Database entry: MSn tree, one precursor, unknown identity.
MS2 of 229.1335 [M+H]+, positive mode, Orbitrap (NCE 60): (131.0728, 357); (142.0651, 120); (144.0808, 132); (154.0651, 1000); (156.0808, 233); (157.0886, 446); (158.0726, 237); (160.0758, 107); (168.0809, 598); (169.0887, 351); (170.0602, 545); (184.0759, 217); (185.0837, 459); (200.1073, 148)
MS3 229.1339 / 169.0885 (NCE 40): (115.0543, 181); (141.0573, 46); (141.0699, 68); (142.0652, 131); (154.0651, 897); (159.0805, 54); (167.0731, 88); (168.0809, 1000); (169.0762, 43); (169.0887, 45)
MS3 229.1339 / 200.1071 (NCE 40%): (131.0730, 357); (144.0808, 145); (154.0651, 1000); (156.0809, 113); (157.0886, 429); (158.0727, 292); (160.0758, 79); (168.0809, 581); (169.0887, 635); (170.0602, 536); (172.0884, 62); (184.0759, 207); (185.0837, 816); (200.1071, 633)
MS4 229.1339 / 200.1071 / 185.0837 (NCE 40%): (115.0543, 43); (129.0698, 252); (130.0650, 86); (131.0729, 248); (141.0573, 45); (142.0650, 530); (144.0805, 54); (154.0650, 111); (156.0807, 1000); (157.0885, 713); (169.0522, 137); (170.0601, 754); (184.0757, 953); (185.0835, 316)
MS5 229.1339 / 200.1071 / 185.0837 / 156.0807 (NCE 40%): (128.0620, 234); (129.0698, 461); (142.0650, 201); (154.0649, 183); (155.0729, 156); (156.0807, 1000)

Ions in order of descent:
C14H17N2O+, minus C2H6NO gives C12H11N+
C14H17N2O+, minus CH3N gives C13H14NO+, minus CH3 gives C12H11NO+, minus CHO gives C11H10N+
- Neutral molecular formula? C14H16N2O
- Which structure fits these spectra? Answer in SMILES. COc1ccc2[nH]cc(C3=CCNCC3)c2c1
